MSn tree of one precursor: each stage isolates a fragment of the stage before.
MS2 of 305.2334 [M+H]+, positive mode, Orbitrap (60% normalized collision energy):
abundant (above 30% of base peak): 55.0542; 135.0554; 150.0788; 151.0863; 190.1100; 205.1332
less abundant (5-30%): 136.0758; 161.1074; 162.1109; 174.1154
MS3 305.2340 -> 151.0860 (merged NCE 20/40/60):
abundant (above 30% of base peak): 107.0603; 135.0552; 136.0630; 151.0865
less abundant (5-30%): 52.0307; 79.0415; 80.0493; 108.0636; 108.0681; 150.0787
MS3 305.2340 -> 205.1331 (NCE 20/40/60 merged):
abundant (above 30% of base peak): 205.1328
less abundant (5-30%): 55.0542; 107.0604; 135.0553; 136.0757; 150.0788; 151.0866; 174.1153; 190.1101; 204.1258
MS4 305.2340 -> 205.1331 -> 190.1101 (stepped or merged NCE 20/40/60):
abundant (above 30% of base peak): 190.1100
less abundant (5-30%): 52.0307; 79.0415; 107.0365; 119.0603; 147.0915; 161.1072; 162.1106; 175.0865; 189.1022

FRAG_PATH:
C17H29N4O+ -(C9H18N2)-> C8H11N2O+
C17H29N4O+ -(C5H12N2)-> C12H17N2O+ -(CH3)-> C11H14N2O+
formula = C17H28N4O
smiles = COc1cc(N2CCC(N3CCN(C)CC3)CC2)ccc1N
